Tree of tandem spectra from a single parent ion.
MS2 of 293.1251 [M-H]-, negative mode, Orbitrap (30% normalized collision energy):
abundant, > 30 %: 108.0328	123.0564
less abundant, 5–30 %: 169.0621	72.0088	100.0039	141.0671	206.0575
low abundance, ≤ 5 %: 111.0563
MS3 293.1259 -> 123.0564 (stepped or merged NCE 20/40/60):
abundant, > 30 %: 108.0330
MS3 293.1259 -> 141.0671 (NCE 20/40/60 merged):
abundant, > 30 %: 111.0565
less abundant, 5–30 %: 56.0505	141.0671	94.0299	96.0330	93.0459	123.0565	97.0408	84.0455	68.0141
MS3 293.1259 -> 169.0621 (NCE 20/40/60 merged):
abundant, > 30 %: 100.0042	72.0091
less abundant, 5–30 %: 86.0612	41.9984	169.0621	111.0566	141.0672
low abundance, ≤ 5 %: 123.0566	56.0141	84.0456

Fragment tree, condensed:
C13H17N4O4- -(C7H10N2O3)-> C6H7N2O-
C13H17N4O4- -(C7H8N2O2)-> C6H9N2O2-
C13H17N4O4- -(C6H8N2O)-> C7H9N2O3-
FORMULA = C13H18N4O4
SMILES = COc1ccc(NC(=O)NCC(=O)N2CCOCC2)cn1
